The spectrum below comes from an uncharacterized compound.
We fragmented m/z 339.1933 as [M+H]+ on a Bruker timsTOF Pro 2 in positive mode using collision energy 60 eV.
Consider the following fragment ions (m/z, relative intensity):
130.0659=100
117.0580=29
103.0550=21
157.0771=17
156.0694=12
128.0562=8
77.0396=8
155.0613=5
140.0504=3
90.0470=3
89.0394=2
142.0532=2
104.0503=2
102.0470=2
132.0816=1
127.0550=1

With [M+H]+ as the ion type, we get M = 339.1933 - 1.0073 = 338.1860.
Against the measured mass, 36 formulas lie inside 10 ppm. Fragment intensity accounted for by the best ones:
C18H22N6O +1.5 ppm, 96%
C15H23FN6O2 -1.9 ppm, 93%
C16H27N4O2P -3.4 ppm, 93%
C15H26N6OS -8.4 ppm, 93%
Top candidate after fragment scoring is C18H22N6O at +1.5 ppm with RDBE 11.
Interpretation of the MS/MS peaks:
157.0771 C10H9N2+, loss of C8H14N4O
156.0694 C10H8N2+, loss of C8H15N4O
155.0613 C10H7N2+, loss of C8H16N4O
140.0504 C10H6N+, loss of C8H17N5O
77.0396 C6H5+, loss of C12H18N6O; phenyl
Putative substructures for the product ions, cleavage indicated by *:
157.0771 *Cc1ccnn1-c1ccccc1
156.0694 *Cc1ccnn1-c1ccccc1
155.0613 *Cc1ccnn1-c1ccccc1
77.0396 *c1ccccc1
Formula C18H22N6O - structure COC1CN(Cc2ccnn2-c2ccccc2)CC1c1cn(C)nn1.
